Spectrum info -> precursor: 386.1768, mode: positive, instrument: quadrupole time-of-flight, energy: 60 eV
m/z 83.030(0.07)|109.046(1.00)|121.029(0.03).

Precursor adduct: [M+H]+. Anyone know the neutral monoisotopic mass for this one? 385.1689. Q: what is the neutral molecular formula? C22H24FNO4. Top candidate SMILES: C(=O)(OC(C)C(=O)NC1CCCC1)c1ccccc1OCc1ccc(F)cc1. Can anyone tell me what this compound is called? 1-(cyclopentylcarbamoyl)ethyl 2-[(4-fluorophenyl)methoxy]benzoate.
